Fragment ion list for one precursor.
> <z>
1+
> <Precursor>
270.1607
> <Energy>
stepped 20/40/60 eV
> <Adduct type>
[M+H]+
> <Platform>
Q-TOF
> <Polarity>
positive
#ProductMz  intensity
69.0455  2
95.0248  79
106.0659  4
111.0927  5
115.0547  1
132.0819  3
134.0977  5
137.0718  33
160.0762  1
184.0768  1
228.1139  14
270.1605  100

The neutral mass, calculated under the [M+H]+ assumption, is 270.1607 - 1.0073 = 269.1534 Da.
Formula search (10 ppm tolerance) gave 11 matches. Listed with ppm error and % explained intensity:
C8H21ClFN7 +1.2 ppm, 91%
C13H20FN3O2 -2.0 ppm, 88%
C16H19N3O +2.3 ppm, 100%
C9H16FN9 +8.0 ppm, 24%
C16H19N3O explains the most fragment signal, so it is taken as the formula (+2.3 ppm, 9 rings plus double bonds).
Which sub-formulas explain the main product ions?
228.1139 C13H14N3O+, loss of propene (C3H6)
137.0718 C7H9N2O+, loss of C9H11N
134.0977 C9H12N+, loss of C7H8N2O
111.0927 C6H11N2+, loss of C10H9NO
106.0659 C7H8N+, loss of C9H12N2O
95.0248 C4H3N2O+, loss of C12H17N
Substructure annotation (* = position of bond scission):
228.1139 *n1cc(C(=O)Nc2ccc3c(c2)CCC3)cn1
137.0718 *C(=O)c1cnn(C(C)C)c1
134.0977 *Nc1ccc2c(c1)CCC2
111.0927 *c1cnn(C(C)C)c1
It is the C16H19N3O compound drawn as CC(C)n1cc(C(=O)Nc2ccc3c(c2)CCC3)cn1.
